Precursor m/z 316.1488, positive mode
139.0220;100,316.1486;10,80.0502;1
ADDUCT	[M+H]+
NEUTRAL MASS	315.1405
FORMULA	C17H21N3OS
FRAGMENTS	139.0220 C7H7OS+
GROUPS	amide; tertiary amine; pyridine; piperazine; thiophene
SMILES	c1cc(CN2CCN(C(=O)c3cc(C)sc3C)CC2)ccn1
INSTRUMENT	Bruker timsTOF Pro 2
COLLISION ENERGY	20 eV
CCS	190.2
